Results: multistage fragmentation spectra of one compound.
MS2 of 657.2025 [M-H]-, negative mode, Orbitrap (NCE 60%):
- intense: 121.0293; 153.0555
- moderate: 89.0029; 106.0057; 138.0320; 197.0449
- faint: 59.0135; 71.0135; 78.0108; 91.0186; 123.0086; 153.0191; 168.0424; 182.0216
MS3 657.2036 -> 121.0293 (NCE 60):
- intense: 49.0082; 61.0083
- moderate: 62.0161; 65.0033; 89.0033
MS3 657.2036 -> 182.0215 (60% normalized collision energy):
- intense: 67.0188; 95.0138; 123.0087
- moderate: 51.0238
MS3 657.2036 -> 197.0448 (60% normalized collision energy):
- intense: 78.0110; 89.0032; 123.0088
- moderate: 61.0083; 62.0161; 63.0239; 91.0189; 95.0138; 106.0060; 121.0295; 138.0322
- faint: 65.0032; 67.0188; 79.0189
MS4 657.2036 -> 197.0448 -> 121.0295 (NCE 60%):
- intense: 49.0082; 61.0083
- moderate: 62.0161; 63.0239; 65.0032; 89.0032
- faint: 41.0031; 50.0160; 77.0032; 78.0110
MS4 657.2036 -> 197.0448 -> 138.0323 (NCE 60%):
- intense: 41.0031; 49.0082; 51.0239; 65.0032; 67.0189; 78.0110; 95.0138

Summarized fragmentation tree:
C29H37O17- -(C22H32O15)-> C7H5O2-
C29H37O17- -(C21H31O12)-> C8H6O5-
C29H37O17- -(C20H28O12)-> C9H9O5- -(C2H4O3)-> C7H5O2-
C29H37O17- -(C20H28O12)-> C9H9O5- -(C2H3O2)-> C7H6O3-
Give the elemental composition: C29H38O17
Chemical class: Tannins / Hydrolyzable tannins
Structure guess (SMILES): c1(CO)cc(OC)c(OC2OC(COC3OCC(O)(COC(=O)c4cc(OC)c(O)c(OC)c4)C3O)C(O)C(O)C2O)c(OC)c1
